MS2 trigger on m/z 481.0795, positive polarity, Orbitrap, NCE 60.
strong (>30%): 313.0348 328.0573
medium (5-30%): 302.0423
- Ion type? [M+H]+
- Write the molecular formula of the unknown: C21H20O11S
- Formula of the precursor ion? C21H21O11S+
- Determine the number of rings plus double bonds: 12
- Translate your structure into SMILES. COc1c2c(c(O)c3c(=O)c4c(OC)c(OS(=O)(=O)O)ccc4oc13)C1CCCC(C)(O2)O1
